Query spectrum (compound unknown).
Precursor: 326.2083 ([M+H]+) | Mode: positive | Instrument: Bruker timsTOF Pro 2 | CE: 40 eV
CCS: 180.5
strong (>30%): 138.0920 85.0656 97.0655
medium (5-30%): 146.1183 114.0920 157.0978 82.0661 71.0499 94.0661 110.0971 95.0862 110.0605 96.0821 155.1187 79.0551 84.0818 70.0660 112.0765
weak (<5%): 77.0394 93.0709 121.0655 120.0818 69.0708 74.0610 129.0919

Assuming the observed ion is [M+H]+, M is 326.2083 - 1.0073 = 325.2010 Da.
The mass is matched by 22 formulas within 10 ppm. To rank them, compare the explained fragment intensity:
C16H27N3O4 +2.7 ppm, 83%
C21H27NO2 -9.7 ppm, 76%
C14H24FN7O -5.0 ppm, 71%
m/z 157.0978 -> C7H13N2O2+ (from C16H27N3O4); no match within C21H27NO2.
Fragment-based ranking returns C16H27N3O4; error = +2.7 ppm, RDBE = 5.
Which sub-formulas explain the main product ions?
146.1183 C7H16NO2+, loss of C9H12N2O2
138.0920 C8H12NO+, loss of C8H16N2O3
114.0920 C6H12NO+, loss of C10H16N2O3
97.0655 C6H9O+, loss of C10H19N3O3
85.0656 C5H9O+, loss of C11H19N3O3
Thus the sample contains 1-[2-methoxy-1-(oxolan-2-yl)ethyl]-3-{6-oxo-5-azaspiro[3.5]nonan-9-yl}urea (C16H27N3O4), drawn as C(=O)(NC(COC)C1CCCO1)NC1CCC(=O)NC12CCC2.
